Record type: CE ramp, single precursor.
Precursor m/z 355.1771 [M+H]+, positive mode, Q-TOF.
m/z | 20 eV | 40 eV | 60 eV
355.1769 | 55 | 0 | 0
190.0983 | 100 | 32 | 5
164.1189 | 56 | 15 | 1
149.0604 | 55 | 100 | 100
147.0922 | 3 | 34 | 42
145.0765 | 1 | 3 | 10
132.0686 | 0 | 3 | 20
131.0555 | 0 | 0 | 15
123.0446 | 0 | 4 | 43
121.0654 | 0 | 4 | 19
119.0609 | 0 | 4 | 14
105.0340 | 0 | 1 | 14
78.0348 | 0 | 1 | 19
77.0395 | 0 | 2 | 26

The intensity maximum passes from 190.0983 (C10H12N3O+) at low energy to 149.0604 (C9H9O2+) at high energy.
Deduce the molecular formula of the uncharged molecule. C19H22N4O3. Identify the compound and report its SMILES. O=C(NCc1ccc2c(c1)OCCO2)NC1CCN(c2ccccn2)C1.
